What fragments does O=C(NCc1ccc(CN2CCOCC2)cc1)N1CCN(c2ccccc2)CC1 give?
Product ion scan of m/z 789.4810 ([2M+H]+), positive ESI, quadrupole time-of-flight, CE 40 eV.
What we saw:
ProductMz,Relative,Annotation
163.123,1.00,C10H15N2+
233.128,0.11,C13H17N2O2+
308.177,0.08,C19H22N3O+
395.245,0.53,C23H31N4O2+
CCS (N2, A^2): 283.7
